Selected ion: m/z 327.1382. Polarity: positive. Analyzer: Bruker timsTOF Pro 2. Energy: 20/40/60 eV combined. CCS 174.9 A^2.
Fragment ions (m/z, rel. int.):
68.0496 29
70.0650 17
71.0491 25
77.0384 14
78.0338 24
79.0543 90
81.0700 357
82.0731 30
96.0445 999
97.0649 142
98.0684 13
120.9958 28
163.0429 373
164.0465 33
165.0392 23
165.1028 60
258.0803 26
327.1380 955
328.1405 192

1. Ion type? [M+H]+
2. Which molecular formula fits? C15H22N2O4S
3. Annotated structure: O=S(=O)(CCC1CCCO1)N1CCC(Oc2cccnc2)C1
